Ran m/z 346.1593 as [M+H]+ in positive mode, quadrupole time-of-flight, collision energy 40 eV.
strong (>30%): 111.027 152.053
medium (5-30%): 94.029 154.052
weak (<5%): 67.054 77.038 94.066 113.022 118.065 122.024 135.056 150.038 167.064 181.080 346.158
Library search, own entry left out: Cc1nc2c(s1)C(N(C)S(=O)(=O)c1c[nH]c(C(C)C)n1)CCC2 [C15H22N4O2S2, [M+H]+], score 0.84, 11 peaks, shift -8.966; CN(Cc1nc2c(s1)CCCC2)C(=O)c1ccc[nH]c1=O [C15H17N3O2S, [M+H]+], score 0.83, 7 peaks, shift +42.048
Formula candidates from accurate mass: C10H25ClFN7OS (+1.8 ppm), C16H17F2N7 (+2.0 ppm), C18H23N3O2S (+2.7 ppm), C13H23F4N3OS (+6.5 ppm), C18H20FN3O3 (+9.1 ppm); 59 CHNOPSFCl formulas within 10 ppm
Give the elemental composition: C18H23N3O2S
Which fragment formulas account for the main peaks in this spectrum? 152.053 C8H10NS+; 111.027 C6H7S+; 94.029 C5H4NO+
In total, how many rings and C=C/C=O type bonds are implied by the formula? 9
Propose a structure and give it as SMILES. Cc1nc2c(s1)C(N(C)C(=O)c1cccc(OC(C)C)n1)CCC2
